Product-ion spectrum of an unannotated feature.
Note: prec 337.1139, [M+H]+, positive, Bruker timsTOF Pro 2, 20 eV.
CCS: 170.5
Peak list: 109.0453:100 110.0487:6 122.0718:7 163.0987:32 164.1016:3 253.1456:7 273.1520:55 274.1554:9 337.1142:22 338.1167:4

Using [M+H]+, the arithmetic 337.1139 - 1.0073 gives 336.1066 Da for M.
82 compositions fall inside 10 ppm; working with C15H17FN4O2S (+3.0 ppm; RDBE 9).
Explained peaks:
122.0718 C6H8N3+, loss of C9H10FNO2S
109.0453 C7H6F+, loss of C8H12N4O2S; fluorobenzyl
Each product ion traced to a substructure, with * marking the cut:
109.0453 *Cc1ccc(F)cc1
In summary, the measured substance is O=S(=O)(Cc1ccc(F)cc1)N1CCN(c2ncccn2)CC1, of composition C15H17FN4O2S.
